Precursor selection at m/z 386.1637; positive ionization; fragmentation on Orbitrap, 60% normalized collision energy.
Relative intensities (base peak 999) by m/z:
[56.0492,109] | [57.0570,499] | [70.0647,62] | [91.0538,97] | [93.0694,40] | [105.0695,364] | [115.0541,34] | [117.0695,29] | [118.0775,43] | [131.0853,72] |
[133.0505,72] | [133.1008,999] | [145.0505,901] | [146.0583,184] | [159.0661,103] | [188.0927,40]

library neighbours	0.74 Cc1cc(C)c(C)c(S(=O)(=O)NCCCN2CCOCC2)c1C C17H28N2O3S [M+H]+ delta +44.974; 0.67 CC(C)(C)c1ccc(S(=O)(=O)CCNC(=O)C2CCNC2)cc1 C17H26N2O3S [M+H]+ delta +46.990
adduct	[M+H]+
neutral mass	385.1572
formula	C19H23N5O2S
precursor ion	C19H24N5O2S+
smiles	Cc1cc(C)c(C)c(S(=O)(=O)N(C)C2CN(c3nccnc3C#N)C2)c1C
